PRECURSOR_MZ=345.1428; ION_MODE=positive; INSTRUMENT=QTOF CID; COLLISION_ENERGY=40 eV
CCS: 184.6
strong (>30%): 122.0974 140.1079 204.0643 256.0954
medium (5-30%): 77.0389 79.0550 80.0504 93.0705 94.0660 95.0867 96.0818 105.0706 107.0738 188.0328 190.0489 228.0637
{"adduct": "[M+H]+", "neutral_mass": "344.1348", "formula": "C16H19F3N2O3", "fragments": "204.0643 C9H9F3NO+, 188.0328 C8H5F3NO+, 140.1079 C8H14NO+, 96.0818 C6H10N+, 95.0867 C7H11+, 77.0389 C6H5+", "smiles": "CC(C(=O)Nc1ccc(OC(F)(F)F)cc1)N1CC(O)C2(CC2)C1"}
